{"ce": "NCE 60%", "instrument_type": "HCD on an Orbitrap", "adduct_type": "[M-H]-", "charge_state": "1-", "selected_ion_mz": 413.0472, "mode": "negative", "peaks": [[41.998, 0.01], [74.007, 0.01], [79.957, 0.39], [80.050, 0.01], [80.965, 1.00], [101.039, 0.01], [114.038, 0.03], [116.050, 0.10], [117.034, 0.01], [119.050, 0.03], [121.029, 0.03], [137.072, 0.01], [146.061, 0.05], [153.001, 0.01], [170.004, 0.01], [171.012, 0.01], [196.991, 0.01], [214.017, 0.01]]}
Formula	C16H18N2O7S2
Class	Carboxylic acids and derivatives / Amino acids, peptides, and analogues
Smiles	S1C2C(NC(=O)C(c3ccccc3)S(=O)(=O)O)C(=O)N2C(C(=O)O)C1(C)C
Name	Sulbenicillin
